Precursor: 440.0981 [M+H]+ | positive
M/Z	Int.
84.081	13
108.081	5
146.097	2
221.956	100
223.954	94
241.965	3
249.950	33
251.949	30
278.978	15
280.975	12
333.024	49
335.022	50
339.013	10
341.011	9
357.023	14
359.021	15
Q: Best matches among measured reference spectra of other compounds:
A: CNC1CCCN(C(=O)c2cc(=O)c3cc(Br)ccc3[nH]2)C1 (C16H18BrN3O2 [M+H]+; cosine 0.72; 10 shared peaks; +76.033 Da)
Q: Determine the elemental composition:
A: C22H22BrN3O2
Q: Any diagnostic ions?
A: 84.081 = tetrahydropyridinium (piperidine type)
Q: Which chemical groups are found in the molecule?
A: amide, aniline nitrogen, benzene ring, pyridine, piperidine, aryl bromide
Q: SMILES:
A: Cc1cccc(NC2CCN(C(=O)c3cc(=O)c4cc(Br)ccc4[nH]3)CC2)c1
Q: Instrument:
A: Bruker timsTOF Pro 2
Q: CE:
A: 40 eV
Q: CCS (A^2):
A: 195.4
